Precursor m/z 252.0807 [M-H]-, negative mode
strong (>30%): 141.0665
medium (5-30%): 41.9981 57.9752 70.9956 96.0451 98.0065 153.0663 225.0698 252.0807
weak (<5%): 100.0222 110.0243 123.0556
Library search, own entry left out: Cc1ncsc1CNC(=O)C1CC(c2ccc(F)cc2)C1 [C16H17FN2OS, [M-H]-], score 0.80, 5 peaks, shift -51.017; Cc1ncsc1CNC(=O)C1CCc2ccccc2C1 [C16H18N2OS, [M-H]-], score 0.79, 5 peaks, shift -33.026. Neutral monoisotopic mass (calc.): 253.0885. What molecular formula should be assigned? C11H15N3O2S. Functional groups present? amide, lactam, thiazole. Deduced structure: O=C(NCc1scnc1C)C1CCNC(=O)C1. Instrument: Orbitrap ID-X. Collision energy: NCE 30.
